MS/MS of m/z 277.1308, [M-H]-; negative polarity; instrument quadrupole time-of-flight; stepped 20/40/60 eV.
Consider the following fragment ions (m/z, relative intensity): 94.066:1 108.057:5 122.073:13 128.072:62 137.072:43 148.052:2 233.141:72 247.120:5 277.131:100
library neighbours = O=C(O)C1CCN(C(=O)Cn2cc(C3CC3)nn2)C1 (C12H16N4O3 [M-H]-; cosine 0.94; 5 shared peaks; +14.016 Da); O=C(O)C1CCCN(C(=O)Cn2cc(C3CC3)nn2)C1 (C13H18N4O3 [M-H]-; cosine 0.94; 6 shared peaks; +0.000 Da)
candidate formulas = C13H18N4O3 (+0.7 ppm), C11H20F2N4S (+1.4 ppm), C10H19FN4O4 (-3.4 ppm), C12H23ClN2O3 (-5.9 ppm), C13H21ClF2N2 (+7.0 ppm); 13 CHNOPSFCl formulas within 10 ppm
formula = C13H18N4O3
neutral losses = CH2O (formaldehyde) to 247.120, CO2 (carbon dioxide) to 233.141
name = 1-[2-(4-cyclopropyl-1H-1,2,3-triazol-1-yl)acetyl]-3-methylpyrrolidine-3-carboxylic acid
smiles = CC1(C(=O)O)CCN(C(=O)Cn2cc(C3CC3)nn2)C1
